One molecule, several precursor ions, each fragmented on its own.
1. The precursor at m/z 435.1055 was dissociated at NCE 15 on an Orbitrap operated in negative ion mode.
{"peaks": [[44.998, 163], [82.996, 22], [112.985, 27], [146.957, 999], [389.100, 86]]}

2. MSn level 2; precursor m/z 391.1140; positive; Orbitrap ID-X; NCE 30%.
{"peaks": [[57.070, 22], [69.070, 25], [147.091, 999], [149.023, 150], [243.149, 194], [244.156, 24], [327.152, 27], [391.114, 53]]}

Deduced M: 390.1073 from 435.1055 as [M+HCOO]-, 390.1067 from 391.1140 as [M+H]+.
{"formula": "C19H22N2O3S2", "fragments": "from the [M+HCOO]- precursor, 389.100 C19H21N2O3S2-", "smiles": "O=C(Nc1ccc2c(c1)CCCN2S(=O)(=O)c1cccs1)C1CCCC1"}
